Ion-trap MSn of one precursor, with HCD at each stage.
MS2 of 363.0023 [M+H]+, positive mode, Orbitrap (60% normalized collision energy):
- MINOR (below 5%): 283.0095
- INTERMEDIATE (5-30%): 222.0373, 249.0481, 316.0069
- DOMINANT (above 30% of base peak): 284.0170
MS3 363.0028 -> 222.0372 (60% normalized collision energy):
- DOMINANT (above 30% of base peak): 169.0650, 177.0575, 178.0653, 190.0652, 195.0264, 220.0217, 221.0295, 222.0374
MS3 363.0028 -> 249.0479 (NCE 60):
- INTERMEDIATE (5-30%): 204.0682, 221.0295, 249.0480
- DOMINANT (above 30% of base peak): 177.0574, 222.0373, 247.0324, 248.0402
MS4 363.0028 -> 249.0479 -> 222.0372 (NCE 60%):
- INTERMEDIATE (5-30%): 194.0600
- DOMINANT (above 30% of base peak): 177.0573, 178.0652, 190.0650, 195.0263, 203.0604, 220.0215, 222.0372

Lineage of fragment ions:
C16H12ClN2O2S2+ -(CH3ClO2S)-> C15H9N2S+ -(CHN)-> C14H8NS+
{"formula": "C16H11ClN2O2S2", "smiles": "CS(=O)(=O)c1ccc2c(c1)sc1nc(-c3ccc(Cl)cc3)cn12", "name": "2-(4-chlorophenyl)imidazo[2,1-b][1,3]benzothiazol-7-yl methyl sulfone"}
